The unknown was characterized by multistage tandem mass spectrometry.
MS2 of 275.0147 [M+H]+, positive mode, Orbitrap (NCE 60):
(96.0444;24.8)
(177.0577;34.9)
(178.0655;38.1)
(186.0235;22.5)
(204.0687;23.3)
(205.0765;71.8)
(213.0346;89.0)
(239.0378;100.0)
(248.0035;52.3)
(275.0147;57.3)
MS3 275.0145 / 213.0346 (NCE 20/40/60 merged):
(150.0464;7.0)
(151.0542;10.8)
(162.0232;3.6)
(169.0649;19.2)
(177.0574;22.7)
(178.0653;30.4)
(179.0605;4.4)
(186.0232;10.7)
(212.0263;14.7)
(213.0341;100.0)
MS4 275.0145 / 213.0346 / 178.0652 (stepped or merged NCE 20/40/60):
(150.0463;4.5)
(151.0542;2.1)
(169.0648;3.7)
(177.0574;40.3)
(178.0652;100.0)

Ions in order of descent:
C14H9Cl2N2+, minus CHClN gives C13H8ClN+, minus Cl gives C13H8N+
Neutral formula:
C14H8Cl2N2
Structure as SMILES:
N#CC(=Cc1cc(Cl)cc(Cl)c1)c1cccnc1
